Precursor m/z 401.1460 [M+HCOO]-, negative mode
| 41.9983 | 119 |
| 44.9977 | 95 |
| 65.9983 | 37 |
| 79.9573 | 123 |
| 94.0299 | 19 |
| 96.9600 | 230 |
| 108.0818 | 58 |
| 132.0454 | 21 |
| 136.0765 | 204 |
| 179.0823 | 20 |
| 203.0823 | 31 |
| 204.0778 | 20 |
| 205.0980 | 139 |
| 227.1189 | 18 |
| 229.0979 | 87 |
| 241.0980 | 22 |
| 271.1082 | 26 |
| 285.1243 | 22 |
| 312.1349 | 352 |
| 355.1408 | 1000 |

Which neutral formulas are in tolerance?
C16H22F2N4OS (-1.2 ppm), C18H20N4O4 (-1.8 ppm), C19H21FN4S (+2.0 ppm), C11H22F6N4S (+2.4 ppm), C18H23ClF2N2O (+3.1 ppm); 35 CHNOPSFCl formulas within 5 ppm
Which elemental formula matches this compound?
C18H20N4O4
Do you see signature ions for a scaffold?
41.9983 = cyanate
Give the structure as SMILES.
CC(C)c1cc(C(=O)N2CC3CC2C3c2ocnc2C(N)=O)cc(=O)[nH]1
Which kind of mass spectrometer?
Orbitrap ID-X, MSn scans merged into one pseudo-MS2
CE:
NCE 15/20/40/60 merged
